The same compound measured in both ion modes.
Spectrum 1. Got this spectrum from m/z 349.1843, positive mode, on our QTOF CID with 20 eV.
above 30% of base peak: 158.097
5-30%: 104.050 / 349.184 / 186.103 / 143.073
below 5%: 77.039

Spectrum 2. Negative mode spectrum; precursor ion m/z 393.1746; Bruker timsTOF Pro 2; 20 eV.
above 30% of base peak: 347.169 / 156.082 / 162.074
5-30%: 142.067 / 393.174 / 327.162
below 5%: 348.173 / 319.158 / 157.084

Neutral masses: 348.1770 from 349.1843 as [M+H]+, 348.1764 from 393.1746 as [M+HCOO]-.
1. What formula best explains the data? C18H22F2N4O
2. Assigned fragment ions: from the [M+HCOO]- precursor, 347.169 C18H21F2N4O-; 327.162 C18H20FN4O-; 162.074 C7H10F2NO-; 142.067 C7H9FNO-
3. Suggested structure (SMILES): CC(C)(NC(=O)C1CCCC(F)(F)C1)c1cn(-c2ccccc2)nn1
